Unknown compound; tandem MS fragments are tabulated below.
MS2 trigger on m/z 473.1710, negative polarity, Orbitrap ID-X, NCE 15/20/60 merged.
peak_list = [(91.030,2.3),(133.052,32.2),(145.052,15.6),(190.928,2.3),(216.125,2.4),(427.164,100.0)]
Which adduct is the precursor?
[M+HCOO]-
Top-ranked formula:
C21H25ClN6O2
Write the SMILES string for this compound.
NC1(C(=O)NC(CCO)c2ccc(Cl)cc2)CCN(c2ncnc3[nH]ccc23)CC1
Common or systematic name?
capivasertib
